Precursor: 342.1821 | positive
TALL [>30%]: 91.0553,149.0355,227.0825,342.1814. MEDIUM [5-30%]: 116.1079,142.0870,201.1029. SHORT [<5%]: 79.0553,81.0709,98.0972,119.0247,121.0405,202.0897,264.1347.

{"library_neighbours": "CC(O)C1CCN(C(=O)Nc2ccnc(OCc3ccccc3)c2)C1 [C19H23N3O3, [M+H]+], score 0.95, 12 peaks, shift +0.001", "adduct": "[M+H]+", "neutral_mass": "341.1739", "candidate_formulas": "C16H24FN3O4 (-0.8 ppm), C16H30ClF2NS (-2.1 ppm), C19H23N3O3 (+2.6 ppm), C17H20FN7 (-4.7 ppm), C19H23F4N (-5.4 ppm); 41 CHNOPSFCl formulas within 10 ppm", "formula": "C19H23N3O3", "fragments": "227.0825 C13H11N2O2+; 201.1029 C12H13N2O+; 149.0355 C7H5N2O2+; 142.0870 C7H12NO2+; 121.0405 C6H5N2O+; 116.1079 C6H14NO+; 91.0553 C7H7+; 81.0709 C6H9+", "diagnostic_ions": "91.0553 = benzyl/tropylium", "smiles": "c1(NC(=O)N2CC(C)C(CO)C2)ccnc(OCc2ccccc2)c1", "instrument": "Bruker timsTOF Pro 2", "collision_energy": "20/40/60 eV combined"}
